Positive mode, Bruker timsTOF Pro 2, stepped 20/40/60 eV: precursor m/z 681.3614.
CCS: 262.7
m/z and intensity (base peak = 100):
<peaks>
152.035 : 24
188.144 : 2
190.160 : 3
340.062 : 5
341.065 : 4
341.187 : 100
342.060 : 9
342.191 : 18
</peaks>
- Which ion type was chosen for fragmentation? [2M+H]+
- Neutral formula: C20H24N2O3
- Which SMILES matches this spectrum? COc1cc(=O)[nH]cc1C(=O)N1CCCCCC1c1cccc(C)c1
